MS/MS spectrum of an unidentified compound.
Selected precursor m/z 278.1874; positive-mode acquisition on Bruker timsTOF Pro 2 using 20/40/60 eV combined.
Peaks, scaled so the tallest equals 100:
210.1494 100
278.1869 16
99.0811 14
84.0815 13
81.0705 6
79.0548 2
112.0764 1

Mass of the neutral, [M+H]+ basis: 278.1874 - 1.0073 = 277.1801 Da
My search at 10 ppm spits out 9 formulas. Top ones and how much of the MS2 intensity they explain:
C12H24FN3O3 -0.2 ppm, 26%
C8H23N9S +1.5 ppm, 99%
C15H23N3O2 +4.0 ppm, 100%
C10H24ClN7 +7.0 ppm, 98%
C8H20FN9O +9.5 ppm, 100%
Tie-break: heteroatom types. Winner C15H23N3O2 (+4.0 ppm, RDBE 6); runner-up C8H20FN9O needs more element kinds.
Key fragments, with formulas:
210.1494 C12H20NO2+, loss of C3H4N2
99.0811 C6H11O+, loss of C9H13N3O
84.0815 C5H10N+, loss of C10H14N2O2
81.0705 C6H9+, loss of C9H15N3O2
Q: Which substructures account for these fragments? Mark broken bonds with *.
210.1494 *CC1CCCN1C(=O)C1(C)CCOCC1
99.0811 *C1(C)CCOCC1
84.0815 *CC1CCCN1*
Taken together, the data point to CC1(C(=O)N2CCCC2Cn2cccn2)CCOCC1 (C15H23N3O2).
